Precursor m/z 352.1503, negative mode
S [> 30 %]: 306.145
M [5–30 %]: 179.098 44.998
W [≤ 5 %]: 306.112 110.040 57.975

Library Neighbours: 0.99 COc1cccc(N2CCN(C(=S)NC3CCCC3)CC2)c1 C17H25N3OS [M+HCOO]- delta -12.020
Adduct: [M+HCOO]-
Neutral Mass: 307.1518
Formula: C16H22FN3S
Groups: aniline nitrogen; benzene ring; piperazine; aryl fluoride
Smiles: Fc1ccc(N2CCN(C(=S)NC3CCCC3)CC2)cc1
Instrument: Orbitrap ID-X
Collision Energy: NCE 15/20/60 merged
